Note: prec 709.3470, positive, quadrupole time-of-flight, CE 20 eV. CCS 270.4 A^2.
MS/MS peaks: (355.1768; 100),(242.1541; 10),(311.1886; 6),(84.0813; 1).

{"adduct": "[2M+H]+", "formula": "C19H22N4O3", "fragments": "355.1768 C19H23N4O3+, 311.1886 C18H23N4O+, 242.1541 C16H20NO+", "smiles": "Cc1cccc(C2CC2C(=O)N2CCCC(n3cc(C(=O)O)nn3)C2)c1"}
